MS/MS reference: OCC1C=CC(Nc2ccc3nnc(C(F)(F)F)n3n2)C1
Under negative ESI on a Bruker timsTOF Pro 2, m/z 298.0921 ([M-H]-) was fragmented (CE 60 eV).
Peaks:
[68.994,5] [CF3-]
[78.022,2]
[87.999,17]
[89.013,7]
[92.026,4]
[105.034,4]
[108.006,3]
[112.000,3]
[114.010,3]
[127.011,28]
[134.022,3]
[150.029,3]
[159.018,23]
[160.016,5]
[161.006,3]
[174.016,9]
[175.024,100]
[187.023,56] [C6H2F3N4-]
[202.033,15] [C6H3F3N5-]
